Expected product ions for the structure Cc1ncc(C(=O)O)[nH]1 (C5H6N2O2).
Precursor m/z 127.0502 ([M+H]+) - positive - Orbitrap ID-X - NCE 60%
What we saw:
Product m/z	norm. int.
40.018	7
41.026	11
42.034	4
54.034	100
66.034	77
81.044	68
82.028	6
109.039	5
127.050	56
